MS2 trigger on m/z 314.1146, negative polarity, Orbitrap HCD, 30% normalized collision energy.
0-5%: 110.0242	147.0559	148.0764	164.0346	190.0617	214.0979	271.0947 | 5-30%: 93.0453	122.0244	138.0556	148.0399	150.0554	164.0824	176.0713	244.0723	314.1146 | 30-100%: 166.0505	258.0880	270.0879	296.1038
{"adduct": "[M-H]-", "neutral_losses": "H2O (water) to 296.1038", "formula": "C16H17N3O4", "smiles": "CC(C(=O)Nc1ccncc1)N1C(=O)C2C3CCC(O3)C2C1=O"}
